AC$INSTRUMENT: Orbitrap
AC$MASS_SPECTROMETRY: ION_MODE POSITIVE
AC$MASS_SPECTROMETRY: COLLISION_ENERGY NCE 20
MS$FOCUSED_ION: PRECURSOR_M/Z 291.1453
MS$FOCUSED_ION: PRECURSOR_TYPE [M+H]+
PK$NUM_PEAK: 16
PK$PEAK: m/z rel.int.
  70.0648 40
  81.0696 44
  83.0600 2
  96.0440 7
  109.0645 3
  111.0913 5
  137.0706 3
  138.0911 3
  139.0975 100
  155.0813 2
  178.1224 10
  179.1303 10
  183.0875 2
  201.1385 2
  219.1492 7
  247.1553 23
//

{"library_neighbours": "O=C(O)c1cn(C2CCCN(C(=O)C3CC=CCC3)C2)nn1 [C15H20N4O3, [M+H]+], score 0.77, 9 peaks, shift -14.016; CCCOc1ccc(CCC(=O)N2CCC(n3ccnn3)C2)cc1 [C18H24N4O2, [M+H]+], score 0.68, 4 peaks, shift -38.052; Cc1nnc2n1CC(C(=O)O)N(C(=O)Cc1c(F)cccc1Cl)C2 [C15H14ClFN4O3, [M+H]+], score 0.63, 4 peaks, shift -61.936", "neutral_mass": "290.1379", "formula": "C14H18N4O3", "smiles": "O=C(O)c1cn(C2CCN(C(=O)C3CC=CCC3)C2)nn1"}
